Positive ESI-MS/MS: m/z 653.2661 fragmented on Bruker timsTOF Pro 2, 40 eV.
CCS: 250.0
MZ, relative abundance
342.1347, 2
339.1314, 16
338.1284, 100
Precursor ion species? [2M+Na]+. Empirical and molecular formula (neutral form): C17H18FN3O2.
